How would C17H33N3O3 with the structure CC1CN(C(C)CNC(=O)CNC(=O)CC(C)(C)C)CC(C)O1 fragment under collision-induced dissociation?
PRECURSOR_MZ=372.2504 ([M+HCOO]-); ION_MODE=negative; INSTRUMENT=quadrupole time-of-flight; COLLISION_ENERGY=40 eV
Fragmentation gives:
73.040:3[C2H5N2O-] 113.073:9[C5H9N2O-] 184.145:13[C9H18N3O-] 210.161:7[C11H20N3O-] 228.171:100[C11H22N3O2-] 326.245:26[C17H32N3O3-]
